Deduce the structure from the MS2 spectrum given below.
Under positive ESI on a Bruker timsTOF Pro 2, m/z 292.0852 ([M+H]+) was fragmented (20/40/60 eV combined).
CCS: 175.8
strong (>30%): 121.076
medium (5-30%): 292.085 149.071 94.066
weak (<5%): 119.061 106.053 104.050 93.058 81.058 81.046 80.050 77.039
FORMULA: C14H14ClN3O2
SMILES: O=C(Nc1ccc(O)c(Cl)c1)C1CCc2cn[nH]c2C1
